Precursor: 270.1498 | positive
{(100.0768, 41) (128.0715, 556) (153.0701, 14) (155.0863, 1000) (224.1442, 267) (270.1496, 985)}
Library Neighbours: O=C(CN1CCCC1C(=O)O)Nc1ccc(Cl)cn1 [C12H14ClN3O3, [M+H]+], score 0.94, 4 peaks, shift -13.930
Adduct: [M+H]+
Formula: C17H19NO2
Smiles: O=C(O)C1CCCN1CCc1ccc2ccccc2c1
Instrument: Bruker timsTOF Pro 2
Collision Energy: 20 eV
